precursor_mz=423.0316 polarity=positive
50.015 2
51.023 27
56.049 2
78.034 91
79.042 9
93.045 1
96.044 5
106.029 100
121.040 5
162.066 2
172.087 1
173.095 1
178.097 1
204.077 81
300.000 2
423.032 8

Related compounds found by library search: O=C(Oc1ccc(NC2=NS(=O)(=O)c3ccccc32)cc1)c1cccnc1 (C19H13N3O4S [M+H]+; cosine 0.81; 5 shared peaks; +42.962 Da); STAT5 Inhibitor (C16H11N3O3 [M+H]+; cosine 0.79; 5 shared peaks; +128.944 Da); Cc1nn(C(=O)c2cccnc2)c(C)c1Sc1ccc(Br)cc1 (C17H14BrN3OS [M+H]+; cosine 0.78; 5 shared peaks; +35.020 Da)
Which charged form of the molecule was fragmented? [M+H]+
Monoisotopic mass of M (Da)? 422.0240
Formula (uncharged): C16H15IN4O2
Which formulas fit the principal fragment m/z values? 204.077 C10H10N3O2+; 121.040 C6H5N2O+; 106.029 C6H4NO+; 79.042 C5H5N+; 78.034 C5H4N+
Substructure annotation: amide, benzene ring, pyridine
SMILES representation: c1ccc(C(=O)NN=C(C)CC(=O)Nc2ccc(I)cc2)cn1
Instrument: Orbitrap ID-X, MSn scans merged into one pseudo-MS2
CE: NCE 15/20/40/60 merged
